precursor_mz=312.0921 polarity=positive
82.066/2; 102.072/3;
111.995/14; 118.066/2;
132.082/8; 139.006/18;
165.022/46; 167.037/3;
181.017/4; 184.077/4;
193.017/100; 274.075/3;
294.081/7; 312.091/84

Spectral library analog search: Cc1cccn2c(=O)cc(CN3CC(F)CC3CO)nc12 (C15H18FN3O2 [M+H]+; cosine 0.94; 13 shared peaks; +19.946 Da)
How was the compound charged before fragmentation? [M+H]+
Neutral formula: C14H15ClFN3O2
What's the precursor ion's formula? C14H16ClFN3O2+
Fragment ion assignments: 294.081 C14H14ClFN3O+; 165.022 C8H6ClN2+; 132.082 C6H11FNO+
Please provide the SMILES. O=c1cc(CN2CC(F)CC2CO)nc2ccc(Cl)cn12
Instrument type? Bruker timsTOF Pro 2
Energy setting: 20/40/60 eV combined
CCS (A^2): 166.8
